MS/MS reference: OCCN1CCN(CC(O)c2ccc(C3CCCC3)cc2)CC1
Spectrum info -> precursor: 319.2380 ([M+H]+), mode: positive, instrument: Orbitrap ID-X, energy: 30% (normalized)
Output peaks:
MZ | I(rel) % | Annotation
97.0759 | 4.2 | C5H9N2+
100.0755 | 13.5 | C5H10NO+
128.0943 | 8.0 | C6H12N2O+
173.1324 | 10.7 | C13H17+
228.1747 | 8.1 | C16H22N+
256.1931 | 5.6 | C17H24N2+
301.2273 | 100.0 | C19H29N2O+
319.2377 | 9.2 | C19H31N2O2+
